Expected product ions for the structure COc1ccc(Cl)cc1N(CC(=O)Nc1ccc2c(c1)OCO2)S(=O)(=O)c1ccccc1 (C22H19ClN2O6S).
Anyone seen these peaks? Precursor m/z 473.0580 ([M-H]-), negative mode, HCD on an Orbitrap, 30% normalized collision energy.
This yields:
msms = [(141.0013, 73), (146.9384, 4), (190.9278, 4), (233.0242, 6), (241.0166, 6), (247.0397, 5), (248.0475, 2), (261.0188, 24), (276.0416, 100), (280.9913, 4), (296.0143, 86)]
